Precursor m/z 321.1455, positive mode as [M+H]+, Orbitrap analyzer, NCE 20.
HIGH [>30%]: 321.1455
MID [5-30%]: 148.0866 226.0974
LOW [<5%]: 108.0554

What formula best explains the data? C17H16N6O
Any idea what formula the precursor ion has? C17H17N6O+
Tentative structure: c1cc(=O)n(CC2CN(c3ncccn3)C2)nc1-c1ccncc1
